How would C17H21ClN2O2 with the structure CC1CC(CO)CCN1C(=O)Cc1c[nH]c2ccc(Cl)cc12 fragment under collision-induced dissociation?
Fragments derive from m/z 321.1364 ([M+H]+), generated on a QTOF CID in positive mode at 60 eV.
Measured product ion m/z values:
m/z 95.0860, intensità 4 <C7H11+>
m/z 101.0391, intensità 6 <C8H5+>
m/z 102.0467, intensità 6
m/z 128.0501, intensità 25 <C9H6N+>
m/z 129.0574, intensità 18 <C9H7N+>
m/z 130.1234, intensità 2 <C7H16NO+>
m/z 164.0266, intensità 100 <C9H7ClN+>
